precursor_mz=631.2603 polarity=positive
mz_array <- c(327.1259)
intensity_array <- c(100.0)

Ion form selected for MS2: [2M+Na]+. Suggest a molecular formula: C15H20N4OS. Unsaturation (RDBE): 8. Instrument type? Bruker timsTOF Pro 2. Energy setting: 40 eV. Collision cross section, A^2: 262.2.
